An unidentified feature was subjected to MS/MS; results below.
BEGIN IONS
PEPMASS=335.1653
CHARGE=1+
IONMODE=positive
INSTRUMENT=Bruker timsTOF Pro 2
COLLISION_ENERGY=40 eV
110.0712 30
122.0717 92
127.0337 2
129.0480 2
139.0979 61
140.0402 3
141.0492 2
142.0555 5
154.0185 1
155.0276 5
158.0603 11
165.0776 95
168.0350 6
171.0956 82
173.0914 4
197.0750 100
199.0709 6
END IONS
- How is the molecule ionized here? [M+H]+
- exact_mass_neutral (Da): 334.1576
- Assign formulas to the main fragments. 197.0750 C9H13N2OS+; 171.0956 C8H15N2S+; 165.0776 C7H9N4O+; 155.0276 C6H7N2OS+; 142.0555 C6H10N2S+; 139.0979 C6H11N4+; 122.0717 C6H8N3+; 110.0712 C5H8N3+
- Which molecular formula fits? C15H22N6OS
- Translate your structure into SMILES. CCCc1nc(NC(=O)NCc2nnc3n2CCC3)sc1CC
